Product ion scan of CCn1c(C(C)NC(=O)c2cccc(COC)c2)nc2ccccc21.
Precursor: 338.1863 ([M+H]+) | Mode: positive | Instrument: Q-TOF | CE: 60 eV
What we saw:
89.040/37|92.051/26|119.061/12|121.066/7|132.069/7|144.069/6|145.077/100|149.060/9|157.077/10|158.084/17|173.109/21
CCS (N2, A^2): 189.4
